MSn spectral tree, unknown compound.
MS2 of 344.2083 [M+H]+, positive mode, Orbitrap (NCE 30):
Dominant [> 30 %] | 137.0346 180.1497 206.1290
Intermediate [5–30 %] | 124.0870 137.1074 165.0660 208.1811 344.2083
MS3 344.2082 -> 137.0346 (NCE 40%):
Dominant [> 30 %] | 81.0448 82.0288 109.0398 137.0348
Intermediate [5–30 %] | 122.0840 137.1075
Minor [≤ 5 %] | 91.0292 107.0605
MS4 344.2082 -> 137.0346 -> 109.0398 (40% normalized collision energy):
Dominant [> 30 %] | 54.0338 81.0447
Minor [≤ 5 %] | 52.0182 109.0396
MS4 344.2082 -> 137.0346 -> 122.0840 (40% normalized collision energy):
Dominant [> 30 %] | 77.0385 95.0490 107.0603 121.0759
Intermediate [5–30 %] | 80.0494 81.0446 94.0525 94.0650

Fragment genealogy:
C18H26N5O2+ -(C12H21N3)-> C6H5N2O2+ -(CO)-> C5H5N2O+
- Proposed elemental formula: C18H25N5O2
- Structural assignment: CCOc1ncccc1NC(=O)N1CCn2nc(C(C)(C)C)cc2C1
